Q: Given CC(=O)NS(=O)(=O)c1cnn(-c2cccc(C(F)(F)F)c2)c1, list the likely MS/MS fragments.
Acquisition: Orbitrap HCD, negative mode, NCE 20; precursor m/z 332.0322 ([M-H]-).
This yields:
44.9977[6%]
211.0482[26%] <C10H6F3N2->
290.0211[14%] <C10H7F3N3O2S->
332.0319[100%] <C12H9F3N3O3S->
